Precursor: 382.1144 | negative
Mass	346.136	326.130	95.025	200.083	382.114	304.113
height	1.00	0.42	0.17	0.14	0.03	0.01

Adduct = [M+Cl]-
Neutral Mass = 347.1445
Candidate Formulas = C18H19F2N3O2 (+1.3 ppm), C21H21N3S (-1.8 ppm), C14H28Cl2FNO3 (+5.7 ppm), C20H26ClNS (-7.1 ppm); 62 CHNOPSFCl formulas within 10 ppm
Formula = C18H19F2N3O2
Precursor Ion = C18H19ClF2N3O2-
Smiles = O=C(Nc1cccc(Cn2cccnc2=O)c1)C1CCCC(F)(F)C1
Instrument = Bruker timsTOF Pro 2
Collision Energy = 20/40/60 eV combined
Ccs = 261.2
